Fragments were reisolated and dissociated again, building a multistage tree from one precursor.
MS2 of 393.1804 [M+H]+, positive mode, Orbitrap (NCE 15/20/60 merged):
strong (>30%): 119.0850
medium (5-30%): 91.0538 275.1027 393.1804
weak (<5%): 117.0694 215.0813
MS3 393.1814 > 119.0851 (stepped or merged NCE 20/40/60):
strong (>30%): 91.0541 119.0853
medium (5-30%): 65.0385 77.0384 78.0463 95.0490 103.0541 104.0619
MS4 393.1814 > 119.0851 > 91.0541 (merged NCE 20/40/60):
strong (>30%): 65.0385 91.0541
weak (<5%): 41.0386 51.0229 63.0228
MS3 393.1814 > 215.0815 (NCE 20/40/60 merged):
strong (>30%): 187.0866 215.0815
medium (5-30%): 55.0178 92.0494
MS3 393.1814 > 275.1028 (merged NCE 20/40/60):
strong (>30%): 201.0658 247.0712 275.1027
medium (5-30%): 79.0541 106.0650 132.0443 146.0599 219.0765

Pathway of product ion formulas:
C23H25N2O4+ -(C14H14N2O4)-> C9H11+ -(C2H4)-> C7H7+
C23H25N2O4+ -(C11H14O2)-> C12H11N2O2+
C23H25N2O4+ -(C9H10)-> C14H15N2O4+
formula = C23H24N2O4
smiles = CCOC(=O)c1nn(-c2ccccc2C)c(=O)cc1OCc1cc(C)ccc1C
